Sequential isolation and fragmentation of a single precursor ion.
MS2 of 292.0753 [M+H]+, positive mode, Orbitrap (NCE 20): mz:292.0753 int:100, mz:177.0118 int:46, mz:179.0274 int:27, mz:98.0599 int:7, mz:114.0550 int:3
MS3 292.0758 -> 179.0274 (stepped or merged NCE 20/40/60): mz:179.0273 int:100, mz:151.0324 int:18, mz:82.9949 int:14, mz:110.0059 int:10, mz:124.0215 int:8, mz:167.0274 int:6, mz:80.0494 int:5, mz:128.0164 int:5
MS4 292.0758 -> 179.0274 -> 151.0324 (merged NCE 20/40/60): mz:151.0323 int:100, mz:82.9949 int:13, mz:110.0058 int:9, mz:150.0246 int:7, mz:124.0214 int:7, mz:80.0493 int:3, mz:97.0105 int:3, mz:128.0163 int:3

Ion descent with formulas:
C13H14N3O3S+ -(C5H7NO2)-> C8H7N2OS+ -(CO)-> C7H7N2S+
1. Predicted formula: C13H13N3O3S
2. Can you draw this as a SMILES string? Cc1nsc2ncc(C(=O)N3CCC(C(=O)O)C3)cc12
